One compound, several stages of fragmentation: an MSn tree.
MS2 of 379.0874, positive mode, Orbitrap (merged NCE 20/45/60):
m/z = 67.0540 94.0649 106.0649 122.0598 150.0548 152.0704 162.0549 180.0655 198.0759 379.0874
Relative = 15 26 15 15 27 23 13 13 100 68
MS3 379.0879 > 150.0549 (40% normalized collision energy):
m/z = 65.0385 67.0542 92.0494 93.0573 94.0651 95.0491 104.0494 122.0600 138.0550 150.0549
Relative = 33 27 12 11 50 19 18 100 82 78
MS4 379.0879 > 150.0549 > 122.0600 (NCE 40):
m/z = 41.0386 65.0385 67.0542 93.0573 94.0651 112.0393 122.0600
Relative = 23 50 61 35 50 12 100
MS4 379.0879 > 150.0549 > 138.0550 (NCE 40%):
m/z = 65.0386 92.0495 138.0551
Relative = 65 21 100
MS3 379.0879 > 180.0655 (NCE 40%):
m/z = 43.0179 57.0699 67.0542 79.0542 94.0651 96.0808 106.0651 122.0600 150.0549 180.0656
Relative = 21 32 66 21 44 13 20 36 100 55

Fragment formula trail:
C18H20ClN2O3S+ -(C10H12ClNOS)-> C8H8NO2+ -(CO)-> C7H8NO+
C18H20ClN2O3S+ -(C10H12ClNOS)-> C8H8NO2+ -(C)-> C7H8NO2+
C18H20ClN2O3S+ -(C9H10ClNS)-> C9H10NO3+
1. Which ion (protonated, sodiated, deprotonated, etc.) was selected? [M+H]+
2. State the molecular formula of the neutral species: C18H19ClN2O3S
3. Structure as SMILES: O=C(c1coc(C2CCOCC2)n1)N1CCCSc2ccc(Cl)cc21
